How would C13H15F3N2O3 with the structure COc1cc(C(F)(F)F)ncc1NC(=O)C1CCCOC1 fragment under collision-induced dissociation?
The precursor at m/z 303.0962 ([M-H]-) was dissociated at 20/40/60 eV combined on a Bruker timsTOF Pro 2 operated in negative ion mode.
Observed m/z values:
{"peaks": [[155.0057, 3], [176.0199, 13], [183.0003, 2], [187.0124, 2], [203.0073, 100], [226.0355, 2], [241.0596, 30], [271.0701, 31], [288.0751, 2], [303.0968, 80]]}
CCS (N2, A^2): 165.1
